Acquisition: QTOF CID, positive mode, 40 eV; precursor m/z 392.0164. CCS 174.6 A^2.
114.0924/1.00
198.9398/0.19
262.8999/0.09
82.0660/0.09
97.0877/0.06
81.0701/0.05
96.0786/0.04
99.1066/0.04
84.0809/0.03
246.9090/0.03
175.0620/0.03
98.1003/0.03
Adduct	[M+H]+
Neutral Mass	391.0089
Formula	C14H18BrNO5S
Smiles	C1(OC)CCN(S(=O)(=O)c2ccc(C(=O)O)cc2Br)CC1C
